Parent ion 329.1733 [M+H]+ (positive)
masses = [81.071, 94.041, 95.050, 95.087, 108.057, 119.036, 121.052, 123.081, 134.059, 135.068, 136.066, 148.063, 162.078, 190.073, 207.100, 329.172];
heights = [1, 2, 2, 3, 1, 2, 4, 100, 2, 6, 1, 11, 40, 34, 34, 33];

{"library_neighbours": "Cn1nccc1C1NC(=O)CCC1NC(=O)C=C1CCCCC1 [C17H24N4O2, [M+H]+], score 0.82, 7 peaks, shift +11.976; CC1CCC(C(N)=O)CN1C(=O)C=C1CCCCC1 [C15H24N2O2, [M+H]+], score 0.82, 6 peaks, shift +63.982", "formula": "C16H20N6O2", "groups": "amide, furan, imidazole, pyrimidine", "smiles": "Cc1cc(C(C)NC(=O)CN(C)c2ncnc3nc[nH]c23)c(C)o1", "instrument": "Bruker timsTOF Pro 2", "collision_energy": "20/40/60 eV combined", "ccs": "182.6"}
